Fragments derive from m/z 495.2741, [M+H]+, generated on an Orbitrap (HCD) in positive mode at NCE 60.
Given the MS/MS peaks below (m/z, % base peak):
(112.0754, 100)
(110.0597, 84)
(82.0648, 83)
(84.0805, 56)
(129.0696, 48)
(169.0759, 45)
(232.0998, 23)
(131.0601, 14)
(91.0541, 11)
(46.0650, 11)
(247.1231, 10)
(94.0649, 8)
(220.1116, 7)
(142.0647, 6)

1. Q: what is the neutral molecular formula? C31H34N4O2
2. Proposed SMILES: CCC(=C(c1ccc(OCCNCC=CC(=O)N(C)C)cc1)c1ccc2[nH]ncc2c1)c1ccccc1
